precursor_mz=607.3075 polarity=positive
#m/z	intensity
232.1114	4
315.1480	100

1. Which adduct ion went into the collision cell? [2M+Na]+
2. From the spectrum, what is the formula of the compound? C16H21FN2O2
3. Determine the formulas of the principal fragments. 315.1480 C16H21FN2NaO2+, 232.1114 C12H16FNNaO+
4. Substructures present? urea; benzene ring; aryl fluoride
5. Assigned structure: O=C(NC1CC1)N(Cc1cccc(F)c1)CC1CCCO1
6. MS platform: Bruker timsTOF Pro 2
7. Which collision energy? 60 eV
8. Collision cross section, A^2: 246.5
